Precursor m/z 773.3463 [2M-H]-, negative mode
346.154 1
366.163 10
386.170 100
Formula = C18H24F3N3O3
Fragments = 386.170 C18H23F3N3O3-; 366.163 C18H22F2N3O3-
Smiles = C(C)(C(=O)N1CCCC2(CC2C(=O)O)C1)c1c(C)nn(CC(F)(F)F)c1C
Instrument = Bruker timsTOF Pro 2
Collision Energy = 40 eV
Ccs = 263.1
